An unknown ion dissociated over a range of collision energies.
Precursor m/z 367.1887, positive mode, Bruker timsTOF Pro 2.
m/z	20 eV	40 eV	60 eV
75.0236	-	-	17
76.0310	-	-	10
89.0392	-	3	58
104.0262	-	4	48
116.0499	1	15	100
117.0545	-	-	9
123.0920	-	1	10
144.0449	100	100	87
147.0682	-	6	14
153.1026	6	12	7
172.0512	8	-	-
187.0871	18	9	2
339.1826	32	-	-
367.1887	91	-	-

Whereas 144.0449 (C9H6NO+) is the most intense fragment under gentle conditions, 116.0499 (C8H6N+) prevails under harsh ones.
Question: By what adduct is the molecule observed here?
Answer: [M+H]+
Question: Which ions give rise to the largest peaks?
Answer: 187.0871 C11H11N2O+, 153.1026 C8H13N2O+, 144.0449 C9H6NO+, 116.0499 C8H6N+, 89.0392 C7H5+, 75.0236 C6H3+
Question: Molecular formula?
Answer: C19H22N6O2
Question: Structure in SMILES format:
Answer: Cc1nn(C)c(C)c1C1COCCN1C(=O)c1ccc(-n2ccnn2)cc1
